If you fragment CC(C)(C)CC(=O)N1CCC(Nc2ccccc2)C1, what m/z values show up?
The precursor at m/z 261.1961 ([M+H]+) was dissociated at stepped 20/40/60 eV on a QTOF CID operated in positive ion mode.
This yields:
**strong [> 30 %]** 163.124, 261.197
**medium [5–30 %]** 118.066, 135.093
**weak [≤ 5 %]** 70.066, 99.081, 91.055, 134.097, 93.058, 146.097
